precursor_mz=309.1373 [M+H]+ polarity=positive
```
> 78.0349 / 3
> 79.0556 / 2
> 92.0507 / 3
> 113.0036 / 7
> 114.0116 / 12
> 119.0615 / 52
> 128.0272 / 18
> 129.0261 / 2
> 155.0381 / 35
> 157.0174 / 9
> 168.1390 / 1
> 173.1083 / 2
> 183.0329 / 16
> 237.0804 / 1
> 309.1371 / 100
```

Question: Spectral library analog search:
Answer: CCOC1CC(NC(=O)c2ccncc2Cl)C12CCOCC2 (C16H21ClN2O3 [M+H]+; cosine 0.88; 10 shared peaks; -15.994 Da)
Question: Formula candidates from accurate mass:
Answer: C12H22FN2O4P (-0.3 ppm), C16H21ClN2O2 (+2.8 ppm), C17H16N4O2 (+8.8 ppm); 35 CHNOPSFCl formulas within 10 ppm
Question: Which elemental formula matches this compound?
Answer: C16H21ClN2O2
Question: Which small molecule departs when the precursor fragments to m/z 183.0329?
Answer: C8H14O
Question: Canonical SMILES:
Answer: CCOC1CC(NC(=O)c2ccncc2Cl)C12CCCC2
Question: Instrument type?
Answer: Bruker timsTOF Pro 2
Question: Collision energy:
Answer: 20/40/60 eV combined
Question: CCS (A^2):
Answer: 180.9
